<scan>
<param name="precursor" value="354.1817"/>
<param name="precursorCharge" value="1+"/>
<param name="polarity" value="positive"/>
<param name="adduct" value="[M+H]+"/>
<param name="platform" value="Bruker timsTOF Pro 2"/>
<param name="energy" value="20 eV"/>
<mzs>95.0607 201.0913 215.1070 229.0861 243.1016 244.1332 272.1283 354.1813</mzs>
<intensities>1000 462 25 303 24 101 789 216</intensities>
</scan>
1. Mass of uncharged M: 353.1739
2. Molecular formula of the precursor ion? C20H24N3O3+
3. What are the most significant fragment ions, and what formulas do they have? 272.1283 C16H18NO3+, 244.1332 C15H18NO2+, 229.0861 C14H13O3+, 201.0913 C13H13O2+, 95.0607 C5H7N2+
4. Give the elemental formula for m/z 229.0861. C14H13O3+
5. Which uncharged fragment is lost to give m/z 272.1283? C4H6N2
6. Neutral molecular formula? C20H23N3O3
7. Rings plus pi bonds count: 11
8. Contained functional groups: amide; benzene ring; furan; pyrazole
9. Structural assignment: CN(Cc1cnn(C)c1)C(=O)COc1ccc2oc3c(c2c1)CCCC3
